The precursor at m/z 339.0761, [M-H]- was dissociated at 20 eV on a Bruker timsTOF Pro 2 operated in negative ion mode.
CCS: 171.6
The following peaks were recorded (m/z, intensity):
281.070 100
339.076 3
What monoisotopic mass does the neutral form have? 340.0826. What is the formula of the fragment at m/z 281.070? C13H14ClN2O3-. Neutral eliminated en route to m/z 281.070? C2H2O2. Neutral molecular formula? C15H17ClN2O5. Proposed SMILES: O=C(O)COc1ccc(NC(=O)CN2CCCCC2=O)cc1Cl.
